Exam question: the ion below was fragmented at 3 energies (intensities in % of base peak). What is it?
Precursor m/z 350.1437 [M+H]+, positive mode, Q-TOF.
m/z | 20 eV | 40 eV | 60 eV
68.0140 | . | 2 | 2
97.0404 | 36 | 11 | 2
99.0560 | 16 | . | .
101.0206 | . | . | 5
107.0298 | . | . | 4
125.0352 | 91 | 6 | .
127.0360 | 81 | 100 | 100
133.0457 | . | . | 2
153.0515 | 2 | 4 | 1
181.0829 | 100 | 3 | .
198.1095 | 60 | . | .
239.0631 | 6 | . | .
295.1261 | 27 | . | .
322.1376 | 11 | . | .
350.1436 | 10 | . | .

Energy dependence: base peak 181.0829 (C11H11F2+) at low CE -> 127.0360 (C7H5F2+) at high CE.
Question: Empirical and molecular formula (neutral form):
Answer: C16H17F2N5O2
Question: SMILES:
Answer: NC(=O)Cn1cc(C(=O)NCC2(c3c(F)cccc3F)CCC2)nn1
